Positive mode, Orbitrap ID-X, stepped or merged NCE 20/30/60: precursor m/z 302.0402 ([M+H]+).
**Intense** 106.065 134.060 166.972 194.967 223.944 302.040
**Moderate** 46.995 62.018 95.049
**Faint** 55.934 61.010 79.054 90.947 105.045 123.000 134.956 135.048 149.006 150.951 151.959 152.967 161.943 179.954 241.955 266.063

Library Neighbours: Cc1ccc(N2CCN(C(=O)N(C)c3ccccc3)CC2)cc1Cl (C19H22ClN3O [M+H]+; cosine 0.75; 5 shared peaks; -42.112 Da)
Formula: C16H12ClNOS
Fragments: 266.063 C16H12NOS+, 194.967 C9H4ClOS+, 166.972 C8H4ClS+, 134.060 C8H8NO+, 106.065 C7H8N+
Smiles: CN(C(=O)c1sc2ccccc2c1Cl)c1ccccc1
